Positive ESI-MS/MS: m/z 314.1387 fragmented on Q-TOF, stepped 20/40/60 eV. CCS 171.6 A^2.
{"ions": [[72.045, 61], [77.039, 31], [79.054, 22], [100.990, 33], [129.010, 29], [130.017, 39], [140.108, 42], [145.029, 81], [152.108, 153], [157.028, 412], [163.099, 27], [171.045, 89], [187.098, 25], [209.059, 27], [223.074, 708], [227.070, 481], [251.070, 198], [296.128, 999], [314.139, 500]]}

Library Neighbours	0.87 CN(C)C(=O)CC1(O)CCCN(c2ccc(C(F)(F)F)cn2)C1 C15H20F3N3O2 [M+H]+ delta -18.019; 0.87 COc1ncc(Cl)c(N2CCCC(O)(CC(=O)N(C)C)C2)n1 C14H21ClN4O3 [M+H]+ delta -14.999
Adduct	[M+H]+
Neutral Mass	313.1306
Formula	C13H20ClN5O2
Neutral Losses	H2O (water) to 296.128
Smiles	CN(C)C(=O)CC1(O)CCCN(c2ncnc(N)c2Cl)C1
Name	2-[1-(6-amino-5-chloropyrimidin-4-yl)-3-hydroxypiperidin-3-yl]-N,N-dimethylacetamide
